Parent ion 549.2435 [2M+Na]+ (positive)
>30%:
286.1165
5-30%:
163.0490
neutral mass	263.1270
formula	C13H17N3O3
precursor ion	C26H34N6NaO6+
fragments	286.1165 C13H17N3NaO3+
smiles	Cc1cnn(CC(=O)N2C3CCC2C(C(=O)O)C3)c1
instrument	Bruker timsTOF Pro 2
collision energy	stepped 20/40/60 eV
ccs	219.4
